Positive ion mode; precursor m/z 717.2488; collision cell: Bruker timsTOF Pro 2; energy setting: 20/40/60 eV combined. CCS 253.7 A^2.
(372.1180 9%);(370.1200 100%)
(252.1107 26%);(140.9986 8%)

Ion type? [2M+Na]+. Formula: C17H21N3O3S. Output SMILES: Cc1cc(NC(=O)CCc2ccccc2)n(C2CCS(=O)(=O)C2)n1.
